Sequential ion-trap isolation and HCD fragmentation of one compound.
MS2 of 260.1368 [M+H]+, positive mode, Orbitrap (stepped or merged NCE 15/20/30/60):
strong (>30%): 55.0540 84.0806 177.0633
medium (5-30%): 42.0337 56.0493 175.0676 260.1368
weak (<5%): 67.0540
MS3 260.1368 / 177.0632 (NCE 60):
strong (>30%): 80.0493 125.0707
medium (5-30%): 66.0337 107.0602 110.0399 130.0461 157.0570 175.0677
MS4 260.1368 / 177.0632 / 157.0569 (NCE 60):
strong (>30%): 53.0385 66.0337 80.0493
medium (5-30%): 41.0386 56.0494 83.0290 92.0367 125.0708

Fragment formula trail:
C12H17F3N3+, minus C5H9N gives C7H8F3N2+, minus FH gives C7H7F2N2+
formula: C12H16F3N3
smiles: c1cc(N(C)C2CCNCC2)cc(C(F)(F)F)n1
